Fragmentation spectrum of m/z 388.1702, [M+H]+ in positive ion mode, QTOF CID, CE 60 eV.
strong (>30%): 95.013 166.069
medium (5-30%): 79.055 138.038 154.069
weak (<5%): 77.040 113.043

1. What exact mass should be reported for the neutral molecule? 387.1617
2. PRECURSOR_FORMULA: C20H26N3O3S+
3. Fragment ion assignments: 166.069 C9H12NS+, 154.069 C8H12NS+, 138.038 C7H8NS+, 95.013 C5H3O2+, 79.055 C6H7+
4. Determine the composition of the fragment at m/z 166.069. C9H12NS+
5. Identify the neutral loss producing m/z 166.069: C11H14N2O3
6. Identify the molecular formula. C20H25N3O3S
7. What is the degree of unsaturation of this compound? 10
8. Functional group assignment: amide; piperidine; furan; thiazole
9. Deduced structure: O=C(NCCc1nc2c(s1)CCCC2)C1CCN(C(=O)c2ccoc2)CC1
